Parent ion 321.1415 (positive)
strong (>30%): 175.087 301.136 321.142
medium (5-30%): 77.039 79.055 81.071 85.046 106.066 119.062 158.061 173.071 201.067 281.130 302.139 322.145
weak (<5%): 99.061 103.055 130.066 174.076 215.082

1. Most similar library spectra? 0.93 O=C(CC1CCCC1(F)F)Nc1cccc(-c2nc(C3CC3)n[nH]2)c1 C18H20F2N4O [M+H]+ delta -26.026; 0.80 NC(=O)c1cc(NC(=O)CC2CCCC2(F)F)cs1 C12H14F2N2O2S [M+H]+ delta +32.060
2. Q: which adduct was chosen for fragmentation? [M+H]+
3. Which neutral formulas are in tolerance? C19H22ClFO (-0.3 ppm), C17H18F2N2O2 (+1.8 ppm), C17H21FN2OS (-5.1 ppm), C13H24ClF3O3 (-7.4 ppm); 44 CHNOPSFCl formulas within 10 ppm
4. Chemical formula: C17H18F2N2O2
5. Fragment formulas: 301.136 C17H18FN2O2+; 281.130 C17H17N2O2+; 201.067 C11H9N2O2+; 173.071 C10H9N2O+; 158.061 C10H8NO+; 106.066 C7H8N+; 85.046 C5H6F+; 81.071 C6H9+
6. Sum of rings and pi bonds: 9
7. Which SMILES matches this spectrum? Cc1coc(-c2cccc(NC(=O)CC3CCCC3(F)F)c2)n1
8. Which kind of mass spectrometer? Bruker timsTOF Pro 2
9. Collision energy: 20/40/60 eV combined
10. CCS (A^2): 178.7
